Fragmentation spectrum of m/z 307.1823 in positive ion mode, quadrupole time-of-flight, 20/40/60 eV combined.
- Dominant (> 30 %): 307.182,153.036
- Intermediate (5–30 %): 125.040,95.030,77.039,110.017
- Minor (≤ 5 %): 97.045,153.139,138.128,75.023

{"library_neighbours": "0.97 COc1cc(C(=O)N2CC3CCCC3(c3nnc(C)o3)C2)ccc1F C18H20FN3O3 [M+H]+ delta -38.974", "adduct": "[M+H]+", "formula": "C17H23FN2O2", "fragments": "153.036 C8H6FO2+, 125.040 C7H6FO+, 95.030 C6H4F+", "smiles": "COc1cc(C(=O)N2CCC3(CCNCC3)CC2)ccc1F", "name": "3-(4-fluoro-3-methoxybenzoyl)-3,9-diazaspiro[5.5]undecane"}
